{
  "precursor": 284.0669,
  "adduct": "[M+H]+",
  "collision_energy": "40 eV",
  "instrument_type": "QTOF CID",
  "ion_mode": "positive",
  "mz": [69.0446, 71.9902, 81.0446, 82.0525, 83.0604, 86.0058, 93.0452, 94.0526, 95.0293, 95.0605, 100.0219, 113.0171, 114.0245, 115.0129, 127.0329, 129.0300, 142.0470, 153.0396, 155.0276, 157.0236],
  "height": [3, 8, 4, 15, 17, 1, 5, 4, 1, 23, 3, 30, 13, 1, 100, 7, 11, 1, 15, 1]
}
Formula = C12H11F2N3OS
Smiles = Cn1ccnc1SCC(=O)Nc1c(F)cccc1F
